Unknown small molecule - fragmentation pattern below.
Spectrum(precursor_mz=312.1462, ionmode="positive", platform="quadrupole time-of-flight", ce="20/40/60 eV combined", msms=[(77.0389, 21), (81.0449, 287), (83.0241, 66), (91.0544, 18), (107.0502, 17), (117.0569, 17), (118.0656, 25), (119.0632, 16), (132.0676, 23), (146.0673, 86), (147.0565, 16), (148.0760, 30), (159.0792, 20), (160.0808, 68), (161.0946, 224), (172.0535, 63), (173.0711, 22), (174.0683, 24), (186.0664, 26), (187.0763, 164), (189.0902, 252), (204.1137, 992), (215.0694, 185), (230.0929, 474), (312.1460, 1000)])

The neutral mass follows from [M+H]+ as 312.1462 - 1.0073 = 311.1389 Da.
With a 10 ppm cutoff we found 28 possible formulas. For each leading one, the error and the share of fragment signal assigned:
C11H20F3N5S -0.7 ppm, 84%
C8H19ClFN9O +1.3 ppm, 92%
C16H17N5O2 +2.2 ppm, 97%
C11H18ClN9 +5.0 ppm, 91%
C9H22N5O5P +9.9 ppm, 88%
best_formula=C16H17N5O2 ppm_error=+2.2 rdbe=11
So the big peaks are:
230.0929 C12H12N3O2+, loss of C4H6N2
215.0694 C11H9N3O2+, loss of C5H9N2
204.1137 C11H14N3O+, loss of C5H4N2O
81.0449 C4H5N2+, loss of C12H13N3O2
Putative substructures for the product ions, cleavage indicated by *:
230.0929 *C(=O)Nc1cc(-c2cccc(OC)c2)nn1C
204.1137 *Nc1cc(-c2cccc(OC)c2)nn1C
81.0449 *Cc1ccn[nH]1
Structure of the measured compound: N-[3-(3-methoxyphenyl)-1-methyl-1H-pyrazol-5-yl]-2-(1H-pyrazol-5-yl)acetamide, C16H17N5O2, COc1cccc(-c2cc(NC(=O)Cc3ccn[nH]3)n(C)n2)c1.
